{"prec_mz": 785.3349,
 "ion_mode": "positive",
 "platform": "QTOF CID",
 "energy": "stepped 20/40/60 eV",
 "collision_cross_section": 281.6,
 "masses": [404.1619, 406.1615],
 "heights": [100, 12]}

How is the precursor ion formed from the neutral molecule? [2M+Na]+. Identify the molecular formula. C18H27N3O4S. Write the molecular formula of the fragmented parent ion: C36H54N6NaO8S2+.
